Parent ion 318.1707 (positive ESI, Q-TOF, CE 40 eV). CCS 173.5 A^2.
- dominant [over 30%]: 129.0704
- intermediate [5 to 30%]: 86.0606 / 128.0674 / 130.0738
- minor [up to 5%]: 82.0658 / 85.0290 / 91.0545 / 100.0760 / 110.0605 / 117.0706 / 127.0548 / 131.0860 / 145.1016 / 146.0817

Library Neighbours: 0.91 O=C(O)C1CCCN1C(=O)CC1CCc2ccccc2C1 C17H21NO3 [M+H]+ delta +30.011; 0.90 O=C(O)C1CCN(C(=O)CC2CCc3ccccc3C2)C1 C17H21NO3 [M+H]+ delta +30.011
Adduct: [M+H]+
Neutral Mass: 317.1627
Formula: C18H23NO4
Fragments: 146.0817 C6H12NO3+; 129.0704 C10H9+; 86.0606 C4H8NO+
Groups: carboxylic acid, amide, benzene ring, morpholine
Smiles: O=C(O)CC1CN(C(=O)CC2CCc3ccccc3C2)CCO1
